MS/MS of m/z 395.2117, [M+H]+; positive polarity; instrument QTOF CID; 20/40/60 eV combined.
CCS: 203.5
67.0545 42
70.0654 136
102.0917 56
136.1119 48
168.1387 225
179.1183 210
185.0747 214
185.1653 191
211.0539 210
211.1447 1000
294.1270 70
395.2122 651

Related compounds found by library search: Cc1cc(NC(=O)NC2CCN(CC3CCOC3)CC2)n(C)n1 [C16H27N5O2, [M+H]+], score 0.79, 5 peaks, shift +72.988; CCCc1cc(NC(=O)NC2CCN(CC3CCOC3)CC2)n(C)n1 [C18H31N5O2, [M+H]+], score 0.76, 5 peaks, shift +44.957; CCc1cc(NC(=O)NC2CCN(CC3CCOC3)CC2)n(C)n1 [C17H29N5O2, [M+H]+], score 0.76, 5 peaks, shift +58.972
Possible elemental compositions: C19H30N4O3S (+1.4 ppm), C18H32ClFN2O4 (+2.4 ppm), C14H31ClN8OS (+3.6 ppm), C16H29ClF2N6O (-3.9 ppm), C17H27FN8S (-4.9 ppm); 68 CHNOPSFCl formulas within 10 ppm
So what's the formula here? C19H30N4O3S
Class-specific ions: 70.0654 = pyrrolinium (proline/pyrrolidine immonium)
Which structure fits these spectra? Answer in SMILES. COC1CCN(C2CCCC2NC(=O)Nc2ncc(C3CCOCC3)s2)C1
